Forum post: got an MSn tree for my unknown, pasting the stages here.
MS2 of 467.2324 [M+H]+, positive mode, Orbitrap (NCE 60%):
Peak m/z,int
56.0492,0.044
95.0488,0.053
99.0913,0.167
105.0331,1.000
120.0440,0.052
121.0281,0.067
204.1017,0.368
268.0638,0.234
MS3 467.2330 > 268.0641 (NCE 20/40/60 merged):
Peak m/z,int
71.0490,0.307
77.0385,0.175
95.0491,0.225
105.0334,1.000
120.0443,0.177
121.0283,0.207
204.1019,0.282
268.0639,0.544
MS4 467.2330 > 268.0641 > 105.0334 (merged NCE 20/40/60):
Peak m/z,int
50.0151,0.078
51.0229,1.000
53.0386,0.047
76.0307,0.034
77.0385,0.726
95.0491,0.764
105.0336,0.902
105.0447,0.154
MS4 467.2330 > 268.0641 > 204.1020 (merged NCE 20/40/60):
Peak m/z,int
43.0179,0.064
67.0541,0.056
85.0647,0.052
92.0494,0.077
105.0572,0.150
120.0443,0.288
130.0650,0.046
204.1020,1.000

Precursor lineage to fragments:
C22H35N4O5S+ -(C10H21N3O)-> C12H14NO4S+ -(C5H9NO3S)-> C7H5O+
Composition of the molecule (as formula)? C22H34N4O5S
Predicted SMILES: C1CN(CC(=O)NC(C)CC)CCN1C(=O)c1ccc(S(=O)(=O)NCC2CCCO2)cc1
